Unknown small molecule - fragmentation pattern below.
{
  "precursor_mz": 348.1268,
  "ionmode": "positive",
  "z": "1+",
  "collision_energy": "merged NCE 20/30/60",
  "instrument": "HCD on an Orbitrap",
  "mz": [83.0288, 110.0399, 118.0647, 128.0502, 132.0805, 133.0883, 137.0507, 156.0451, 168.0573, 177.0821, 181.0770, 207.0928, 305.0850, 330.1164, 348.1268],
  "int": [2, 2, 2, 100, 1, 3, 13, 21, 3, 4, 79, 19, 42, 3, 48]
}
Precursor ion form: [M+H]+. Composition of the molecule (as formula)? C18H19ClFN3O. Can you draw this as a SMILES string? C(=O)(c1cc(C)c(F)cn1)N1CCN(c2cc(Cl)ccc2C)CC1.
